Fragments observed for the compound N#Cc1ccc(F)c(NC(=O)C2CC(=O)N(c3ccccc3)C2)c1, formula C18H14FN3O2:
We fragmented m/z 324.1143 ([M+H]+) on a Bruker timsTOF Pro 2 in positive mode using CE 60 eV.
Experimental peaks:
77.039 = 508 | 79.054 = 188 | 104.050 = 25 | 106.065 = 1000 | 117.058 = 34 | 132.081 = 21 | 160.076 = 20
